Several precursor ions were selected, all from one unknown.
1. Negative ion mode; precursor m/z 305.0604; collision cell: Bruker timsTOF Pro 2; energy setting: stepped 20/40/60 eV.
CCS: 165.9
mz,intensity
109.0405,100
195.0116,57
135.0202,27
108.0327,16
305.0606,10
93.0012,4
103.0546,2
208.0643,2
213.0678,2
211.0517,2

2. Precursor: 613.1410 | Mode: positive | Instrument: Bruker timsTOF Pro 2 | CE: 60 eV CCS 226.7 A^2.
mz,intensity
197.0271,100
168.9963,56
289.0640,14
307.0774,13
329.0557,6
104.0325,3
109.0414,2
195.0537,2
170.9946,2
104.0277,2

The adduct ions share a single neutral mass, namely 306.0677 from 305.0604 as [M-H]-; 306.0669 from 613.1410 as [2M+H]+.
formula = C14H14N2O4S
fragments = from the [2M+H]+ precursor, 289.0640 C14H13N2O3S+, 197.0271 C9H9O3S+, 168.9963 C7H5O3S+
smiles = CCS(=O)(=O)c1ccccc1C(=O)Nc1cnccc1O
name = 2-(ethanesulfonyl)-N-(4-hydroxypyridin-3-yl)benzamide
